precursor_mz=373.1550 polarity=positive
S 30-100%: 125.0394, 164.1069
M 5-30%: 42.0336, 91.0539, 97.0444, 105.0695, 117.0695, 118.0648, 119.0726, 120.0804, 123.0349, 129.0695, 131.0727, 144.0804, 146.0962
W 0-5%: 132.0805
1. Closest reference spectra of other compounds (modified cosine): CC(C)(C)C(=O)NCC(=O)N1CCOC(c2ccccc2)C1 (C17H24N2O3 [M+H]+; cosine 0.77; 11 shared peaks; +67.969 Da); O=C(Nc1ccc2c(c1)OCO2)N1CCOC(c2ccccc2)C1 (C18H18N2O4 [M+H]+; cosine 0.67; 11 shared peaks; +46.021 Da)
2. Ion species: [M+H]+
3. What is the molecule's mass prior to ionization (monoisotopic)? 372.1485
4. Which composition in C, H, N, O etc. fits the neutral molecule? C20H21FN2O4
5. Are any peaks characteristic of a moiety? 91.0539 = benzyl/tropylium
6. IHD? 11
7. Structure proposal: O=C(COc1ccc(F)cc1)NCC(=O)N1CCOC(c2ccccc2)C1
8. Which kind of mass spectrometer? Orbitrap ID-X
9. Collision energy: 60% (normalized)
